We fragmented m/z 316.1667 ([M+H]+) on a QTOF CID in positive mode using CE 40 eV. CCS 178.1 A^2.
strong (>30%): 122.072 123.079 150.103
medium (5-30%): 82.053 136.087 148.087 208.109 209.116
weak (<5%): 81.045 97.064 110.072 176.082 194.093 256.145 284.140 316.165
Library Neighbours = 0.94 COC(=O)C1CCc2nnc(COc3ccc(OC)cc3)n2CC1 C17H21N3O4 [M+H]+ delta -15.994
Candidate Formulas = C17H21N3O3 (+3.6 ppm), C11H23F2N3O5 (-3.7 ppm), C9H25N5O5S (+5.7 ppm), C13H27ClFNO4 (-5.8 ppm), C12H22ClN7O (+6.3 ppm); 33 CHNOPSFCl formulas within 10 ppm
Formula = C17H21N3O3
Fragments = 208.109 C10H14N3O2+; 194.093 C9H12N3O2+; 150.103 C8H12N3+; 148.087 C8H10N3+; 136.087 C7H10N3+; 123.079 C8H11O+; 122.072 C6H8N3+; 97.064 C6H9O+
Smiles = COC(=O)C1CCc2nnc(COc3ccc(C)cc3)n2CC1
Name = methyl 3-[(4-methylphenoxy)methyl]-5H,6H,7H,8H,9H-[1,2,4]triazolo[4,3-a]azepine-7-carboxylate
